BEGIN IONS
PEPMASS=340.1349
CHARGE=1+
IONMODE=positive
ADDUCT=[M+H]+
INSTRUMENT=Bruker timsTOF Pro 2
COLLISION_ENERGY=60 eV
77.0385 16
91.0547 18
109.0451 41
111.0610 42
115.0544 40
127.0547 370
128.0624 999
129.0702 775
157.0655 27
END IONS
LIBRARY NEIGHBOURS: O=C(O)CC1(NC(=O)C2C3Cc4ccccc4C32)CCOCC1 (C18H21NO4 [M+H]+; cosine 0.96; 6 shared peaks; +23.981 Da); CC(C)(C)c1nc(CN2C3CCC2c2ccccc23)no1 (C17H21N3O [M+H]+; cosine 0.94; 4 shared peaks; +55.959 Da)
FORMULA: C20H18FNO3
FRAGMENTS: 129.0702 C10H9+; 128.0624 C10H8+; 127.0547 C10H7+; 111.0610 C7H8F+; 109.0451 C7H6F+
SMILES: Cc1cc(C(NC(=O)C2C3Cc4ccccc4C32)C(=O)O)ccc1F
NAME: 2-({1H,1aH,6H,6aH-cyclopropa[a]inden-1-yl}formamido)-2-(4-fluoro-3-methylphenyl)acetic acid
